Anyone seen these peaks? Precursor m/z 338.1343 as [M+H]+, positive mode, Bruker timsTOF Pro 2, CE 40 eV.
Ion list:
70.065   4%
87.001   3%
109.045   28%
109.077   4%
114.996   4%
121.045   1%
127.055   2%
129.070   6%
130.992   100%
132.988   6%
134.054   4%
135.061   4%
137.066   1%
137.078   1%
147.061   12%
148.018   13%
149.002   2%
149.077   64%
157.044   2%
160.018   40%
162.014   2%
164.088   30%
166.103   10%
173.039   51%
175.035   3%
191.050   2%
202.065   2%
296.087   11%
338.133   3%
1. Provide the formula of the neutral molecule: C16H20FN3O2S
2. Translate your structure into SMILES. CC(C)n1cnc(S(=O)(=O)N2CCC(c3cccc(F)c3)C2)c1
